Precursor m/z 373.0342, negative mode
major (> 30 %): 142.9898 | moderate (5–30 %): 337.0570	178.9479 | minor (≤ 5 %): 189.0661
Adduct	[M+Cl]-
Formula	C13H14ClF3N2O3
Fragments	337.0570 C13H13ClF3N2O3-
Neutral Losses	ClH (hydrogen chloride) to 337.0570
Smiles	CCC(C)NC(=O)NC1(C(F)(F)F)Oc2ccc(Cl)cc2O1
Instrument	Orbitrap ID-X
Collision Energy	NCE 20
